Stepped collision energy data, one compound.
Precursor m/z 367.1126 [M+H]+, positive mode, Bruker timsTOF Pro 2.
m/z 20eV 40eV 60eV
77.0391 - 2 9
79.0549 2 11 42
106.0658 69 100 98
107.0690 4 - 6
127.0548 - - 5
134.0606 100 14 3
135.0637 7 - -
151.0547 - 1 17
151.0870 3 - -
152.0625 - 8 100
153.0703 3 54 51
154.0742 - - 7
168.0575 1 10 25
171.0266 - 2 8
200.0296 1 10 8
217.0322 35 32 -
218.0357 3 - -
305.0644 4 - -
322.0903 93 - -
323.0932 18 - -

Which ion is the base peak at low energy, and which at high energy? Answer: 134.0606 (C8H8NO+) and 152.0625 (C12H8+), respectively.
{"formula": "C20H18N2O3S", "smiles": "c1ccccc1-c1ccccc1S(=O)(=O)NC(C(N)=O)c1ccccc1"}
